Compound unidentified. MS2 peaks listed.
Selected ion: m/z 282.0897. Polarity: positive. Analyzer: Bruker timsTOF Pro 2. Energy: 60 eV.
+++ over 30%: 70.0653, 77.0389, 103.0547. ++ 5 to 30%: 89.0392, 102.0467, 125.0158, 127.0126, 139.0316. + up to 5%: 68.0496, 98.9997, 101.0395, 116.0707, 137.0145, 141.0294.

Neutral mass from [M+H]+: 282.0897 - 1.0073 = 281.0824 Da.
Mass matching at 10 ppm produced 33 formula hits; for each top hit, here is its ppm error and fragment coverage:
C14H16ClNO3 +2.0 ppm, 95%
C13H16NO4P +2.6 ppm, 95%
C12H13ClFN5 -6.9 ppm, 95%
In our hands C14H16ClNO3 and C13H16NO4P covered the product ions equally; we went with C14H16ClNO3 (+2.0 ppm, RDBE 7).
Fragment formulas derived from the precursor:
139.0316 C8H8Cl+, loss of C6H9NO3
125.0158 C7H6Cl+, loss of C7H11NO3; chlorobenzyl
103.0547 C8H7+, loss of C6H10ClNO3
102.0467 C8H6+, loss of C6H11ClNO3
89.0392 C7H5+, loss of C7H12ClNO3
77.0389 C6H5+, loss of C8H12ClNO3; phenyl
70.0653 C4H8N+, loss of C10H9ClO3; pyrrolinium (proline/pyrrolidine immonium)
Parts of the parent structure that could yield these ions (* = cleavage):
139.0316 *CCc1cccc(Cl)c1
125.0158 *Cc1cccc(Cl)c1
103.0547 *CCc1cccc(*)c1
102.0467 *CCc1cccc(*)c1
The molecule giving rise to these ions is O=C(O)C1CCCN1C(=O)CCc1cccc(Cl)c1 (C14H16ClNO3).
